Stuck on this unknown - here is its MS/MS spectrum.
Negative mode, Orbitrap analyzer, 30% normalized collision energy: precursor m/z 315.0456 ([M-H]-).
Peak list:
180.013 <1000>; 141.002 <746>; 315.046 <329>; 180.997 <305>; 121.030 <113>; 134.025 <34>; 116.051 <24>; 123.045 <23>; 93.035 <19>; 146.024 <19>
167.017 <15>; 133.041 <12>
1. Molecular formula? C15H12N2O4S
2. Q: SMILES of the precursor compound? O=C1NN=C(CS(=O)(=O)c2ccccc2)Oc2ccccc21
